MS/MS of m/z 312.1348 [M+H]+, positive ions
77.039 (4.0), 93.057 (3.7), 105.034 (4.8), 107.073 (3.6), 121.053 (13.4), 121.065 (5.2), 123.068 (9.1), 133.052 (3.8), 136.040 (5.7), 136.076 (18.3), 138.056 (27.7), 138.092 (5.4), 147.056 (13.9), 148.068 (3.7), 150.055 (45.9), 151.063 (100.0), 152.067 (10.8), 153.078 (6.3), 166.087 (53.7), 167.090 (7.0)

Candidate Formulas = C10H23ClN5O2P (-0.9 ppm), C17H17N3O3 (+1.7 ppm), C11H18N7O2P (+5.0 ppm), C11H19F2N3O5 (-5.6 ppm), C10H14FN9O2 (+6.7 ppm); 37 CHNOPSFCl formulas within 10 ppm
Formula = C17H17N3O3
Fragments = 166.087 C9H12NO2+; 151.063 C8H9NO2+; 150.055 C8H8NO2+; 147.056 C8H7N2O+; 138.056 C7H8NO2+; 136.076 C8H10NO+; 123.068 C7H9NO+; 121.053 C7H7NO+
Rdbe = 11
Smiles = COc1ccc(OC)c(NCc2nnc(-c3ccccc3)o2)c1
Name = 2,5-dimethoxy-N-[(5-phenyl-1,3,4-oxadiazol-2-yl)methyl]aniline
Instrument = Bruker timsTOF Pro 2
Collision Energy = 40 eV
Ccs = 176.4
